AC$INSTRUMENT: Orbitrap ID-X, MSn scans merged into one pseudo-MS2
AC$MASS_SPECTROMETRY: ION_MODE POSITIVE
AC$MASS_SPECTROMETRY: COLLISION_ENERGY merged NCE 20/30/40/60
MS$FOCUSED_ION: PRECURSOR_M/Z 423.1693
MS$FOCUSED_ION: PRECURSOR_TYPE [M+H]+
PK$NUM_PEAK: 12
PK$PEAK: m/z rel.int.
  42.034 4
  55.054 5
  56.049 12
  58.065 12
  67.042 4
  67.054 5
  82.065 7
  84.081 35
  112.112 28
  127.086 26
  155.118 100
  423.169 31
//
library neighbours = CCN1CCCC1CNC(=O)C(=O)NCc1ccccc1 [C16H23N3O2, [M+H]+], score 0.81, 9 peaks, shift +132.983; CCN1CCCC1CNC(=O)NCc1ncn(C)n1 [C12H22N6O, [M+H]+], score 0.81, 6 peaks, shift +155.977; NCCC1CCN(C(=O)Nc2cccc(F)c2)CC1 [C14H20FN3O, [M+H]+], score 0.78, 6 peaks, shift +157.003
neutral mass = 422.1624
candidate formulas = C19H26N4O5S (-0.9 ppm), C19H32ClFN2OS2 (-2.0 ppm), C27H22N2O3 (-2.4 ppm), C23H18N8O (+3.9 ppm); 94 CHNOPSFCl formulas within 5 ppm
formula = C19H26N4O5S
groups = amide; sulfone; methoxy; tertiary amine; benzene ring; pyrrolidine
smiles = C(=O)(NCC1CCCN1CC)c1nc(CCS(=O)(=O)c2ccc(OC)cc2)no1
name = N-[(1-ETHYLPYRROLIDIN-2-YL)METHYL]-3-[2-(4-METHOXYBENZENESULFONYL)ETHYL]-1,2,4-OXADIAZOLE-5-CARBOXAMIDE
